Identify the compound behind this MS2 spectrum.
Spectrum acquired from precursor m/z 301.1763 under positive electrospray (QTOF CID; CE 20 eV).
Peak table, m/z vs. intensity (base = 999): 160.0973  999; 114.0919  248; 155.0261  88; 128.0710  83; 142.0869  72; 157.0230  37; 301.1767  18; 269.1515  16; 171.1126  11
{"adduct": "[M+H]+", "formula": "C14H24N2O5", "smiles": "COCC1(C(=O)O)CCCN1C(=O)CNC(=O)C(C)(C)C"}
